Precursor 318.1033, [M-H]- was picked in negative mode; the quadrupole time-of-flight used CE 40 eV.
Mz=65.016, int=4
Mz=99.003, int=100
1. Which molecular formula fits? C14H17N5O2S
2. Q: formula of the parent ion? C14H16N5O2S-
3. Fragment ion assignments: 99.003 C3H3N2S-
4. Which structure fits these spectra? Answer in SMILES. O=C(NCc1cccnc1N1CCOCC1)Nc1nccs1
